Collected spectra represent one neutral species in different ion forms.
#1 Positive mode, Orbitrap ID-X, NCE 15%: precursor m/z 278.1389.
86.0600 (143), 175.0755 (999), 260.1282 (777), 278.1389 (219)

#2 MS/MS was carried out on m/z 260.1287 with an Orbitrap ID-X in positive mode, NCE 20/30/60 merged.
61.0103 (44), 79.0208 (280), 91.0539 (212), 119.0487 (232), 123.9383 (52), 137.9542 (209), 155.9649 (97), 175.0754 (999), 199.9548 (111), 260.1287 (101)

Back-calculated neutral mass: 277.1316 from 278.1389 as [M+H]+, 277.1320 from 260.1287 as [M+H-H2O]+.
- What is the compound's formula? C15H19NO4
- Which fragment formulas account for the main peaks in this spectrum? from the [M+H-H2O]+ precursor, 175.0754 C11H11O2+, 119.0487 C8H7O+, 91.0539 C7H7+
- Connectivity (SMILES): CC(CNC(=O)c1cccc(C2CCOC2)c1)C(=O)O
